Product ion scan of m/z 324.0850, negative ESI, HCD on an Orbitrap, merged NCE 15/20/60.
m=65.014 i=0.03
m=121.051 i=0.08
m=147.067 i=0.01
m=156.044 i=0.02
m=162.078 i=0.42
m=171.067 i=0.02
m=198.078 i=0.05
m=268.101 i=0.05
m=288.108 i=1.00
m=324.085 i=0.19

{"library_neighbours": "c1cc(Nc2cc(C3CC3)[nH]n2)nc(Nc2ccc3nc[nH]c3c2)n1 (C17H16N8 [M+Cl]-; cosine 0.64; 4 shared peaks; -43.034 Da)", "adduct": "[M+Cl]-", "formula": "C11H14F3N5O", "fragments": "288.108 C11H13F3N5O-, 268.101 C11H12F2N5O-, 162.078 C7H8N5-", "smiles": "FC(F)(F)CC(CO)Nc1nc(C)nc2c1cnn2C"}
